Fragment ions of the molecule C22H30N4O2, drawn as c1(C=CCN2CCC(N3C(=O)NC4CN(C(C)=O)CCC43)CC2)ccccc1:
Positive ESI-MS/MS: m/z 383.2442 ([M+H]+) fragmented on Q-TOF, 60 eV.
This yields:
high [>30%]: m/z 91.0546 115.0546 117.0704
Ion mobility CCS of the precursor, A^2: 192.6
